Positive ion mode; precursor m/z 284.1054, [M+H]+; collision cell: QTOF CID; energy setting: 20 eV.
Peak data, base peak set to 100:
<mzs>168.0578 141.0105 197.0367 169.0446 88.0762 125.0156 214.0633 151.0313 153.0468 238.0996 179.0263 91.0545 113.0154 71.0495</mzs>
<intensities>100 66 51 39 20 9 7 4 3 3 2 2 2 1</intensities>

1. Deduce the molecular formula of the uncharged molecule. C14H18ClNO3
2. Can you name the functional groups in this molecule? carboxylic acid, amide, benzene ring, aryl chloride
3. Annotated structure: CCC(NC(=O)C(C)C)(C(=O)O)c1ccc(Cl)cc1
